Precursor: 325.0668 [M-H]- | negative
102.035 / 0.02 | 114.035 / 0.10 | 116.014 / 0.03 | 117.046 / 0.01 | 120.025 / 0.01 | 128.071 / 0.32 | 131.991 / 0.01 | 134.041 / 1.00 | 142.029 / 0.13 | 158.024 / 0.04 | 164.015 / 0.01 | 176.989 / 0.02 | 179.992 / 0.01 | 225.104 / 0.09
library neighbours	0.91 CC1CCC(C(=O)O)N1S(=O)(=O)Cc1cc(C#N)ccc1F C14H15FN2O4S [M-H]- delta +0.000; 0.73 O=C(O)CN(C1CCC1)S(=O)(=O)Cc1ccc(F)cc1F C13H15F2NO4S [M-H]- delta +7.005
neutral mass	326.0737
candidate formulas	C14H15FN2O4S (+1.3 ppm), C7H18ClF2N4O4P (+5.7 ppm), C10H15FN2O9 (-6.4 ppm), C12H15ClN6OS (+7.4 ppm); 83 CHNOPSFCl formulas within 10 ppm
formula	C14H15FN2O4S
fragments	134.041 C8H5FN-, 128.071 C6H10NO2-, 114.035 C8H4N-
groups	carboxylic acid, nitrile, sulfonamide, benzene ring, pyrrolidine, aryl fluoride
smiles	N#Cc1ccc(F)c(CS(=O)(=O)N2CCCC2(C)C(=O)O)c1
name	(2S)-1-[(5-cyano-2-fluorophenyl)methanesulfonyl]-2-methylpyrrolidine-2-carboxylic acid
instrument	Bruker timsTOF Pro 2
collision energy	40 eV
ccs	167.6
